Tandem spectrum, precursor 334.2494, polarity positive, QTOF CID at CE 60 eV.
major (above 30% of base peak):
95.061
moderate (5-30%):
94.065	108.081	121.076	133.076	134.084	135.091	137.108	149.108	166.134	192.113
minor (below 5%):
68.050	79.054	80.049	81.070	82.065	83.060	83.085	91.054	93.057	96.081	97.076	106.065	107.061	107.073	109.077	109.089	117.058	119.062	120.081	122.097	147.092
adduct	[M+H]+
formula	C19H31N3O2
fragments	192.113 C10H14N3O+, 166.134 C9H16N3+, 149.108 C9H13N2+, 135.091 C8H11N2+, 121.076 C7H9N2+, 108.081 C7H10N+, 95.061 C5H7N2+, 94.065 C6H8N+
groups	amide, pyrrolidine, pyrazole
smiles	CCC(OC1CCCCC1)C(=O)N1CCC(Cc2cnn(C)c2)C1
